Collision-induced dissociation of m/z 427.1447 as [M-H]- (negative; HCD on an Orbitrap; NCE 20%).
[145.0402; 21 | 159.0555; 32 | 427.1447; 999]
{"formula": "C21H24N4O4S", "groups": "amide; sulfonamide; benzene ring; pyrimidine", "smiles": "C(CCC)N(C)S(=O)(=O)c1ccc(NC(=O)Cn2cnc3ccccc3c2=O)cc1"}
